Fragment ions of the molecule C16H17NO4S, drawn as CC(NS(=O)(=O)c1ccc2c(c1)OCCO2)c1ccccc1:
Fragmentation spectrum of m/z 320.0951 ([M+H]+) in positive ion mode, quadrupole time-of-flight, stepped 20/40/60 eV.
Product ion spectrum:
> 30 % at m/z 133.065, 197.027 [C9H9O3S+].
5–30 % at m/z 77.039 [C6H5+], 79.054 [C6H7+], 103.054 [C8H7+], 105.070 [C8H9+], 149.060, 199.024.
≤ 5 % at m/z 91.055 [C7H7+], 107.050 [C7H7O+], 115.054, 121.065 [C8H9O+], 320.096 [C16H18NO4S+].
